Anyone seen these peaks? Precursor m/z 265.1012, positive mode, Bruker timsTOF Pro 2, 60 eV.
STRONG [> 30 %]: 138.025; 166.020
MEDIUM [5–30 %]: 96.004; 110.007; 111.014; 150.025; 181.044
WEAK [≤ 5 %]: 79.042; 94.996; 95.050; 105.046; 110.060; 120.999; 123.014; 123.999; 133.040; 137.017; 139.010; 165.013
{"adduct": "[M+H]+", "formula": "C13H16N2O2S", "smiles": "COc1ccc2nc(NC(=O)CC(C)C)sc2c1"}
